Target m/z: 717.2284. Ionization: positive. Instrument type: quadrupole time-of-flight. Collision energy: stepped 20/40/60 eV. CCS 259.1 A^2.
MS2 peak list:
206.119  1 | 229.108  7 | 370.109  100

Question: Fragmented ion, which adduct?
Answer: [2M+Na]+
Question: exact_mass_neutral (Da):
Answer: 347.1191
Question: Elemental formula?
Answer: C18H21NO4S
Question: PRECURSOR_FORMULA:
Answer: C36H42N2NaO8S2+
Question: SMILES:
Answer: O=C(c1ccc(CS(=O)(=O)c2ccccc2)o1)N1CCCCCC1
Question: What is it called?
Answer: 1-{5-[(benzenesulfonyl)methyl]furan-2-carbonyl}azepane
